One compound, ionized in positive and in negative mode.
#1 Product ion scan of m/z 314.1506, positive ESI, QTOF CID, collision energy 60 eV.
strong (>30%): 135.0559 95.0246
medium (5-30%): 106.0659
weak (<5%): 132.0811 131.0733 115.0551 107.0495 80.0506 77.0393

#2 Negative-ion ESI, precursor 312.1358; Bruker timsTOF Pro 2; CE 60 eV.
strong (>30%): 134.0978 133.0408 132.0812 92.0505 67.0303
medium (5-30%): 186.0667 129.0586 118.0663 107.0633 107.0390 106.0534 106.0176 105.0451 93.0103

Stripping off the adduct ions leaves 313.1433 from 314.1506 as [M+H]+; 313.1431 from 312.1358 as [M-H]-.
Which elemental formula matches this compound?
C17H19N3O3
Product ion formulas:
from the [M+H]+ precursor, 135.0559 C7H7N2O+; 106.0659 C7H8N+; 95.0246 C4H3N2O+
Putative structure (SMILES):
CC(Cc1ccc(NC(=O)c2cnn(C3CC3)c2)cc1)C(=O)O
Assigned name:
3-[4-(1-cyclopropyl-1H-pyrazole-4-amido)phenyl]-2-methylpropanoic acid
